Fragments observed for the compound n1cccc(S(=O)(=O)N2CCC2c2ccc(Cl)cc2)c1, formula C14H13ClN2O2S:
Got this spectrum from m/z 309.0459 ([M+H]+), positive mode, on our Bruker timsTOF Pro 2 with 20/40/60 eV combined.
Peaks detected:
tall, > 30 %:
171.023; 79.042
medium, 5–30 %:
144.012
CCS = 164.7
